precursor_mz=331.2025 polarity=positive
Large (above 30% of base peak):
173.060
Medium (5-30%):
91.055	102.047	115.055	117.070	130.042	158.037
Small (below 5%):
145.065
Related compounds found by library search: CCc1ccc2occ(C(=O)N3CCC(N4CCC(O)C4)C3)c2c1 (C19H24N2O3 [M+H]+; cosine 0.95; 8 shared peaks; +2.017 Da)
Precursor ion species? [M+H]+
Which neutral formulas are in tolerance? C19H26N2O3 (+2.7 ppm), C15H30F3O2P (+5.1 ppm), C13H27N6O2P (+5.8 ppm), C24H26O (-9.5 ppm); 25 CHNOPSFCl formulas within 10 ppm
Formula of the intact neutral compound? C19H26N2O3
Formula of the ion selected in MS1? C19H27N2O3+
What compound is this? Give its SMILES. CCc1ccc2occ(C(=O)N3CCCC(O)(CN(C)C)C3)c2c1
Which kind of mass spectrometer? Bruker timsTOF Pro 2
Energy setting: 60 eV
Collision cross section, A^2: 181.5
